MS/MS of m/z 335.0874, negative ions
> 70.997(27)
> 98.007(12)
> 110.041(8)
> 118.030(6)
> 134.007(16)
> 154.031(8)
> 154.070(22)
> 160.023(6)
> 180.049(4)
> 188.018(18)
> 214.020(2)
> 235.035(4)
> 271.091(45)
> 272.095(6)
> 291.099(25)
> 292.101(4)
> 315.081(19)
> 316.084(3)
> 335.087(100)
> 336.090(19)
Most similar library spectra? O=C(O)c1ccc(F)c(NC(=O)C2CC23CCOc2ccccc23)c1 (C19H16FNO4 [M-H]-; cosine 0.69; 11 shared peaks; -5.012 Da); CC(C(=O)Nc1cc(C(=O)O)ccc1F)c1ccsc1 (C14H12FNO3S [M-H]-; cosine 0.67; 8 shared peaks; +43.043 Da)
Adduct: [M-H]-
Possible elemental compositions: C16H17FN2O3S (+0.8 ppm), C10H20Cl2F2N4O2 (+4.6 ppm), C11H13ClN10O (-4.6 ppm), C10H22ClFN2O5S (+7.4 ppm), C9H18F2N2O9 (-10.0 ppm); 92 CHNOPSFCl formulas within 10 ppm
Deduce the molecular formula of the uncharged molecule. C16H17FN2O3S
What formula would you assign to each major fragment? 315.081 C16H15N2O3S-, 291.099 C15H16FN2OS-, 271.091 C15H15N2OS-, 154.070 C8H12NS-, 154.031 C7H5FNO2-, 118.030 C7H4NO-, 110.041 C6H5FN-, 98.007 C4H4NS-
What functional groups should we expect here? carboxylic acid, amide, benzene ring, thiazole, aryl fluoride
Propose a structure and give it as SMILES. CC(C)(C)c1nc(CC(=O)Nc2cc(C(=O)O)ccc2F)cs1
Name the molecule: 3-[2-(2-tert-butyl-1,3-thiazol-4-yl)acetamido]-4-fluorobenzoic acid
MS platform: Bruker timsTOF Pro 2
Energy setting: stepped 20/40/60 eV
CCS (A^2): 175.9
